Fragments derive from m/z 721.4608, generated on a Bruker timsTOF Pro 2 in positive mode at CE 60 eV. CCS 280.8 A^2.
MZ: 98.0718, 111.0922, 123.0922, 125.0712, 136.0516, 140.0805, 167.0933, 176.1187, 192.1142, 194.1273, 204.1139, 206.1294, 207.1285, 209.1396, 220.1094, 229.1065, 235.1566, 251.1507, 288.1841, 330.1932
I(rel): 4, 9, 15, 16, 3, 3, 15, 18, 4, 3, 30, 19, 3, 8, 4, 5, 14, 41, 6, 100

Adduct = [2M+H]+
Neutral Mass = 360.2274
Formula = C18H28N6O2
Smiles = Cc1nn(C)c(C)c1C1C(NCc2noc(C(C)(C)C)n2)CC(=O)N1C
